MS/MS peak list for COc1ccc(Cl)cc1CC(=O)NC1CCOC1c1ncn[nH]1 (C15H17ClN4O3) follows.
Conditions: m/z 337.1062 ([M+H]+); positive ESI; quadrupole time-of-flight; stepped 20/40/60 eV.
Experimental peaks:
strong (>30%): 125.016 137.083 155.026 155.093 337.107
medium (5-30%): 110.072 125.083 138.067
